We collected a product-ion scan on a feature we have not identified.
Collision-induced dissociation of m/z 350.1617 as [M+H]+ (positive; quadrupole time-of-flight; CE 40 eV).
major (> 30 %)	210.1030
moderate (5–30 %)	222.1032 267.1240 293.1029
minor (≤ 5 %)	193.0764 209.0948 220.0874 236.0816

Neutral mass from [M+H]+: 350.1617 - 1.0073 = 349.1544 Da.
Considering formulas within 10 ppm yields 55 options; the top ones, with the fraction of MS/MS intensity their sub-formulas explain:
C10H21FN9O2P +1.3 ppm, 100%
C19H19N5O2 +1.6 ppm, 100%
C11H23N7O4S +3.4 ppm, 100%
Rather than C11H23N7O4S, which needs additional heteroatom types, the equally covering C19H19N5O2 is selected (+1.6 ppm, RDBE 13).
Here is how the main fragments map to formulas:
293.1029 C16H13N4O2+, loss of C3H7N
267.1240 C15H15N4O+, loss of C4H5NO
236.0816 C14H10N3O+, loss of C5H10N2O
222.1032 C14H12N3+, loss of C5H8N2O2
220.0874 C14H10N3+, loss of C5H10N2O2
210.1030 C13H12N3+, loss of C6H8N2O2
Annotated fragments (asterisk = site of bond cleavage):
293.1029 *C(=O)NCC(=O)Nc1cccc(-c2nc3ccccc3[nH]2)c1
267.1240 *NCC(=O)Nc1cccc(-c2nc3ccccc3[nH]2)c1
236.0816 *C(=O)Nc1cccc(-c2nc3ccccc3[nH]2)c1
210.1030 *Nc1cccc(-c2nc3ccccc3[nH]2)c1
Here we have N-[3-(1H-1,3-benzodiazol-2-yl)phenyl]-2-[(cyclopropylcarbamoyl)amino]acetamide, C19H19N5O2, whose SMILES is O=C(CNC(=O)NC1CC1)Nc1cccc(-c2nc3ccccc3[nH]2)c1.
